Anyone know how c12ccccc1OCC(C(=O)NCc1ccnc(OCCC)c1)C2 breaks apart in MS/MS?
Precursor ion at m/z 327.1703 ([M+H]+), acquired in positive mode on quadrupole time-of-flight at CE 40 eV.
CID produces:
strong (>30%): 105.070 [C8H9+] 125.071 [C6H9N2O+] 133.065 [C9H9O+]
medium (5-30%): 80.050 [C5H6N+] 107.051 [C7H7O+] 108.045 [C6H6NO+] 179.082 [C9H11N2O2+] 285.124 [C16H17N2O3+]
weak (<5%): 79.055 [C6H7+] 96.045 [C5H6NO+]
Ion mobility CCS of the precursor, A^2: 176.7
